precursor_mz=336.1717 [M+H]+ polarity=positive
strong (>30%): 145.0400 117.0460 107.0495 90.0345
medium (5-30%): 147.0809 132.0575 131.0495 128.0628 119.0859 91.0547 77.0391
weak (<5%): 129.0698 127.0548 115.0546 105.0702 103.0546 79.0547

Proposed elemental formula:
C20H21N3O2
Main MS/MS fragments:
145.0400 C8H5N2O+; 132.0575 C7H6N3+; 117.0460 C7H5N2+; 107.0495 C7H7O+; 91.0547 C7H7+
Diagnostic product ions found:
91.0547 = benzyl/tropylium; 77.0391 = phenyl
SMILES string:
CCOc1ccc(C2CCCN2C(=O)c2cn3ccccc3n2)cc1
What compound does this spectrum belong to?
2-(4-ethoxyphenyl)-1-{imidazo[1,2-a]pyridine-2-carbonyl}pyrrolidine
MS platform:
Bruker timsTOF Pro 2
Which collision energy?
60 eV
Collision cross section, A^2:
181.5
